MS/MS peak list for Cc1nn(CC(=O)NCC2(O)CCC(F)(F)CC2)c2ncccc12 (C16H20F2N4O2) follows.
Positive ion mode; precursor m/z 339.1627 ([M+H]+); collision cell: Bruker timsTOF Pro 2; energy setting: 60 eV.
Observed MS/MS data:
peak_mz: 146.0718 134.0721 129.0453 119.0607 118.0528 117.0578 111.0610 109.0451 105.0455 102.0340 93.0446 92.0501 91.0545 78.0337 65.0389
Abundance: 999 48 112 205 160 181 53 102 34 96 25 306 189 56 31
ion: [C8H8N3+] - [C8H5N2+] - - - [C7H8F+] [C7H6F+] - - - - - - [C5H5+]
Collision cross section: 182.4
